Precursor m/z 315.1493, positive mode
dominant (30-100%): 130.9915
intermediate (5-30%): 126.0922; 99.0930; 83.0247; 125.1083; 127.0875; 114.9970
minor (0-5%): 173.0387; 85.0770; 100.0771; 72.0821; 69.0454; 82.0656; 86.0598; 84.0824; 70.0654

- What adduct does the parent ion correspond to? [M+H]+
- Give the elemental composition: C13H22N4O3S
- Major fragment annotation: 130.9915 C3H3N2O2S+, 126.0922 C7H12NO+, 99.0930 C5H11N2+
- SMILES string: CC(C)n1cc(S(=O)(=O)N2CCN(C)C(=O)C2(C)C)cn1
- Which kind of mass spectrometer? Bruker timsTOF Pro 2
- Energy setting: 60 eV
- CCS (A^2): 171.9
